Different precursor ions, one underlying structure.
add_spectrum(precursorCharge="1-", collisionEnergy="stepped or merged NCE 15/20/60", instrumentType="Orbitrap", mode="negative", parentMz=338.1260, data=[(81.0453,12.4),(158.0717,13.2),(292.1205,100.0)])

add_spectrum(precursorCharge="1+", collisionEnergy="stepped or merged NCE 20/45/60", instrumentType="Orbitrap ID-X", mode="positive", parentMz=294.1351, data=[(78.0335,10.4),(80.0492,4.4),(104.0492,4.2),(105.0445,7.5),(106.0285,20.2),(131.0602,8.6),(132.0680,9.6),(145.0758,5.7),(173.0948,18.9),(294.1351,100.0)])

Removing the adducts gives 293.1278 from 338.1260 as [M+HCOO]-; 293.1278 from 294.1351 as [M+H]+.
{"formula": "C16H15N5O", "fragments": "from the [M+H]+ precursor, 173.0948 C10H11N3+, 106.0285 C6H4NO+, 105.0445 C6H5N2+, 80.0492 C5H6N+, 78.0335 C5H4N+", "smiles": "Cc1nccn1-c1ccc(CNC(=O)c2cccnc2)cn1"}
